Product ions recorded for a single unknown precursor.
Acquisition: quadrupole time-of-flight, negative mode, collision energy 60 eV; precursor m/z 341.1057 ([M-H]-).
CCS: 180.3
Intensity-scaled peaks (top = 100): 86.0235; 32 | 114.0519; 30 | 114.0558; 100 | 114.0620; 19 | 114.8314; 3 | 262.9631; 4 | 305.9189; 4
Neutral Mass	342.1128
Precursor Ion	C17H14FN4O3-
Formula	C17H15FN4O3
Rdbe	12
Groups	amide, nitrile, benzene ring, pyrimidine, aryl fluoride
Smiles	N#Cc1cn(C2CC2)c(=O)n(CCC(=O)Nc2cccc(F)c2)c1=O
